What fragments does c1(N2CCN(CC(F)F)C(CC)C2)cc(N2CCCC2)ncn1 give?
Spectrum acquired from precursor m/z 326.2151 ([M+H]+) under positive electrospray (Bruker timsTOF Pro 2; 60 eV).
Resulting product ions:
abundant | 177.114
less abundant | 121.077, 135.067, 149.089, 150.098, 163.107, 164.110, 175.099, 189.115, 191.130, 232.156
low abundance | 219.162
CCS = 180.6
